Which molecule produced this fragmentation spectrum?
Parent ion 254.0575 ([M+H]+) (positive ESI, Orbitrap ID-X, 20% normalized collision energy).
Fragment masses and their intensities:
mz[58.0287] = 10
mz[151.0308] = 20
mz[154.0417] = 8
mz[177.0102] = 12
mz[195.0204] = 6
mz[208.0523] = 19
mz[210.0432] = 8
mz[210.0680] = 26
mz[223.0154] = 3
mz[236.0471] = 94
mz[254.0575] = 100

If [M+H]+ is correct, the neutral compound is 254.0575 - 1.0073 = 253.0502 Da.
Taking C12H12ClNO3 from the 13 candidates at 5 ppm (-1.4 ppm error, RDBE 7).
Going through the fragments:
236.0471 C12H11ClNO2+, loss of water (H2O)
210.0680 C11H13ClNO+, loss of carbon dioxide (CO2)
210.0432 C11H11ClO2+, loss of CH2NO
208.0523 C11H11ClNO+, loss of formic acid (or H2O + CO) (CH2O2)
177.0102 C10H6ClO+, loss of C2H7NO2
151.0308 C9H8Cl+, loss of C3H5NO3
58.0287 C2H4NO+, loss of C10H9ClO2
Substructure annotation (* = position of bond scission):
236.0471 *C(=O)C1CC(=O)N(C)C1c1cccc(Cl)c1
210.0680 *C1CC(=O)N(C)C1c1cccc(Cl)c1
208.0523 *C1CC(=O)N(C)C1c1cccc(Cl)c1
58.0287 *C(=O)N(*)C
Answer: C12H12ClNO3, CN1C(=O)CC(C(=O)O)C1c1cccc(Cl)c1
